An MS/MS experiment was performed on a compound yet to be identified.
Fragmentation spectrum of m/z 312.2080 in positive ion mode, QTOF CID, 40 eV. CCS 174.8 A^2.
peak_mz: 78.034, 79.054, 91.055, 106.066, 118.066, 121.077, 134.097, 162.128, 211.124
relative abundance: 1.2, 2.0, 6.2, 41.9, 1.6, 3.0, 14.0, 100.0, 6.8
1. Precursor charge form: [M+H]+
2. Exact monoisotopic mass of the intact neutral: 311.1998
3. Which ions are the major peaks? 211.124 C14H15N2+, 162.128 C11H16N+, 134.097 C9H12N+, 106.066 C7H8N+, 91.055 C7H7+
4. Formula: C19H25N3O
5. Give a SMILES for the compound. CCN(CC)C(C(=O)NCCc1ccccn1)c1ccccc1
